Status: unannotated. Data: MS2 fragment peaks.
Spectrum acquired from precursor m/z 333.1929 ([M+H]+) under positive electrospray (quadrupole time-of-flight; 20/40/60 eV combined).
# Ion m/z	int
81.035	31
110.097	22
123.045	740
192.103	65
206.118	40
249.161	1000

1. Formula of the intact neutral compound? C17H24N4O3
2. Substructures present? amide, tertiary amine, piperidine, furan
3. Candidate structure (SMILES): C1(NC(=O)c2cc(C)oc2C)CCN(C(C)c2nnc(C)o2)CC1
